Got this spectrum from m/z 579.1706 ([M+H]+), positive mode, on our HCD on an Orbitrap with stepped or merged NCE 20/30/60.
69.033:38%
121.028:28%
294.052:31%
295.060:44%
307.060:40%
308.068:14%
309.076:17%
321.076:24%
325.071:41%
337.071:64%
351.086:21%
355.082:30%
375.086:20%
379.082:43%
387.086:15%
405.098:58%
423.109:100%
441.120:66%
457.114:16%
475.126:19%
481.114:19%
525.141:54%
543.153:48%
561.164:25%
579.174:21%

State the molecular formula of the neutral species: C27H30O14. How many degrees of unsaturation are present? 13. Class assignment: Phenylpropanoids and polyketides / Flavonoids. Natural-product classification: Shikimates and Phenylpropanoids > Flavonoids > Flavones. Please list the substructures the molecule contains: phenol, alcohol, benzene ring. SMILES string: CC1OC(c2c(O)c(C3OC(CO)C(O)C(O)C3O)c3oc(-c4ccc(O)cc4)cc(=O)c3c2O)C(O)C(O)C1O. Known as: Isoviolanthin.
